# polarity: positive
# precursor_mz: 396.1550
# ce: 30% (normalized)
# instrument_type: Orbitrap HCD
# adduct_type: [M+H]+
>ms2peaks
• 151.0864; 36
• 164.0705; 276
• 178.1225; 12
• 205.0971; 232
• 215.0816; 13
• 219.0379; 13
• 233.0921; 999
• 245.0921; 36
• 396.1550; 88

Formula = C21H21N3O5
Precursor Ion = C21H22N3O5+
Smiles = O=C(Nc1cnc2c(c1)COCC2)C1CC(=O)N(c2ccc3c(c2)OCCO3)C1
